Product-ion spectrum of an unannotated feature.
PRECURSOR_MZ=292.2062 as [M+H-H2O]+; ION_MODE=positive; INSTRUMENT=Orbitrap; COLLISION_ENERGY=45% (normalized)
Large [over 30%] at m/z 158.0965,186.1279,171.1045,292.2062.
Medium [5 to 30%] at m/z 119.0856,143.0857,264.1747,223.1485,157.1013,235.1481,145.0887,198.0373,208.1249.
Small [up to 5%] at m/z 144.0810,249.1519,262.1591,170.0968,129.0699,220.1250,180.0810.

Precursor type [M+H-H2O]+; M(neutral) = 292.2062 + 17.0033 = 309.2095 Da.
6 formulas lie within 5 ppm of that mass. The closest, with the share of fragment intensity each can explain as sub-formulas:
C21H27NO +0.7 ppm, 98%
C11H25F2N7O +2.0 ppm, 58%
C13H31N3O3S +2.8 ppm, 7%
C18H28FNO2 -3.0 ppm, 83%
Final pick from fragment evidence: C21H27NO, at +0.7 ppm, RDBE 9.
Diagnostic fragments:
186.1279 C13H16N+, loss of C8H10
171.1045 C12H13N+, loss of C9H13
158.0965 C11H12N+, loss of C10H14
143.0857 C11H11+, loss of C10H15N
119.0856 C9H11+, loss of C12H15N
Identified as Cc1cc(C)cc(C(O)(c2cc(C)cc(C)c2)C2CCCN2)c1 (molecular formula C21H27NO).
